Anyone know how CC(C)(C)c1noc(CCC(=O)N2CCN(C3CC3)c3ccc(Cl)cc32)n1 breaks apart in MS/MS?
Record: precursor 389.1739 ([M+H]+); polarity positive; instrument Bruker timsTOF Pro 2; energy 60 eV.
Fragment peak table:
over 30%: 165.0225; 167.0374; 173.1074; 179.0384; 207.0691
5 to 30%: 131.0661; 132.0681; 152.0268; 153.0221; 159.0920; 166.0290; 168.0447; 171.0925; 172.0993; 193.0533; 194.0599; 205.0533; 227.1184
CCS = 200.3
